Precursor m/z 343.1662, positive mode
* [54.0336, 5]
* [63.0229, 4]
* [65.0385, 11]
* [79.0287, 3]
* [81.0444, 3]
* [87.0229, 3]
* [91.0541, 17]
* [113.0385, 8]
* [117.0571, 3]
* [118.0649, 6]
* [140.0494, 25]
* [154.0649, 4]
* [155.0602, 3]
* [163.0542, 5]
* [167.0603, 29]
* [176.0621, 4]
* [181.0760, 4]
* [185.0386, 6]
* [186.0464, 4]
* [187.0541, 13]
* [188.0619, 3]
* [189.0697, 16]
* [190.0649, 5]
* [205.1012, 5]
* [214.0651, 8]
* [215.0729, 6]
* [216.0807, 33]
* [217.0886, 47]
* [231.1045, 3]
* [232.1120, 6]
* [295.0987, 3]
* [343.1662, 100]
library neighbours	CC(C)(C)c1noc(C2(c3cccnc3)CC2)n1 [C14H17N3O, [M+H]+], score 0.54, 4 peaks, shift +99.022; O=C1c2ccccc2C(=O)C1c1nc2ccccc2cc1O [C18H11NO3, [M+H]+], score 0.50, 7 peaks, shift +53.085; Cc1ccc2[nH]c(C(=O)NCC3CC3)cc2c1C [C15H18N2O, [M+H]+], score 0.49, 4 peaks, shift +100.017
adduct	[M+H]+
formula	C20H18N6
smiles	Cc1ccc(-c2nc3c(N)nnc(N)c3nc2-c2ccc(C)cc2)cc1
instrument	Orbitrap ID-X, MSn scans merged into one pseudo-MS2
collision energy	merged NCE 20/40/60/75
